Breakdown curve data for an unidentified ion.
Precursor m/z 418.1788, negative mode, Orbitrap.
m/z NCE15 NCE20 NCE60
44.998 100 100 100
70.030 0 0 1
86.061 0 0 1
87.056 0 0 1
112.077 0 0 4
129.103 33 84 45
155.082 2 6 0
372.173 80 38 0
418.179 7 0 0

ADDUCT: [M+HCOO]-
FRAGMENTS: 372.173 C20H23FN3O3-; 129.103 C6H13N2O-
FORMULA: C20H24FN3O3
SMILES: O(c1cccc(CNC(=O)NC(C)C(=O)NCCC)c1)c1ccccc1F
